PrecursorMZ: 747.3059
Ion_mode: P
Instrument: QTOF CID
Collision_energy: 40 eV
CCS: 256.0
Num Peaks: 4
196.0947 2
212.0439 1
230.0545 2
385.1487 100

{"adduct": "[2M+Na]+", "neutral_mass": "362.1590", "formula": "C17H22N4O5", "groups": "carboxylic acid; amide; pyrazole; pyrimidine", "smiles": "n1ccc2[nH]c(C)c(CC(=O)N(CCC(=O)O)CC3CCCO3)c(=O)n12"}
